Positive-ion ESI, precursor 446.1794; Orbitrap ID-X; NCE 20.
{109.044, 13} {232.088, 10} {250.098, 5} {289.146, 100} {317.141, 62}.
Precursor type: [M+H]+
Mass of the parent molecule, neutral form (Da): 445.1726
Formula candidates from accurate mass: C22H22F3N5O2 (-1.0 ppm), C17H32ClNO10 (+1.5 ppm), C23H26F2N3O2P (-2.1 ppm), C14H30Cl2FN9S (+3.4 ppm), C18H31Cl2F6N (-3.7 ppm); 88 CHNOPSFCl formulas within 5 ppm
Q: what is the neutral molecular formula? C22H22F3N5O2
Top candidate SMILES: O=C(CN(CC)C(=O)c1nnn(Cc2ccc(F)cc2)c1CC)Nc1c(F)cccc1F
